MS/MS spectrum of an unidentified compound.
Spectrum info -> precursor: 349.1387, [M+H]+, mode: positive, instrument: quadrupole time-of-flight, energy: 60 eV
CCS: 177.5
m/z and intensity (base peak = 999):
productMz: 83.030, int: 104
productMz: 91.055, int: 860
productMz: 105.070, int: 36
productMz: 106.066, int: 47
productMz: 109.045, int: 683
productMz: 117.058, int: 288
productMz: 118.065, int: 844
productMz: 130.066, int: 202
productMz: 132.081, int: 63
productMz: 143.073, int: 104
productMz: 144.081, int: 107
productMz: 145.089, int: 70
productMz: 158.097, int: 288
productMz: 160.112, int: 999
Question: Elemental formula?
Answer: C18H21FN2O2S
Question: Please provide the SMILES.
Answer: O=S(=O)(Cc1ccc(F)cc1)NCc1ccccc1N1CCCC1
